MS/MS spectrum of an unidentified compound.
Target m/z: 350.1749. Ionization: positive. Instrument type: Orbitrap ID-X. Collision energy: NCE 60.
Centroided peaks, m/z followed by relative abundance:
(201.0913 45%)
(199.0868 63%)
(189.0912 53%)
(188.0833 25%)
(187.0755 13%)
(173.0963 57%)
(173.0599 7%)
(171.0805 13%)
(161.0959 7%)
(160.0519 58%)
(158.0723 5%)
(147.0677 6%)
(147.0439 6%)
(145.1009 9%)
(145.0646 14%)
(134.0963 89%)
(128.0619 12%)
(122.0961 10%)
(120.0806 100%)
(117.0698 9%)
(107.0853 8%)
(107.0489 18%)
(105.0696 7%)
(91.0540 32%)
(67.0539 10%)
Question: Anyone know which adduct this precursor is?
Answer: [M+H]+
Question: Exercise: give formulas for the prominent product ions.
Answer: 160.0519 C10H8O2+; 134.0963 C9H12N+; 120.0806 C8H10N+
Question: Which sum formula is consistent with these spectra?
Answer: C22H23NO3
Question: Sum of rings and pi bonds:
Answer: 12
Question: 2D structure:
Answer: Cc1ccc(C)c(NC(=O)COc2ccc3oc4c(c3c2)CCCC4)c1
Question: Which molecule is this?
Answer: N-(2,5-dimethylphenyl)-2-(6,7,8,9-tetrahydrodibenzo[b,d]furan-2-yloxy)acetamide
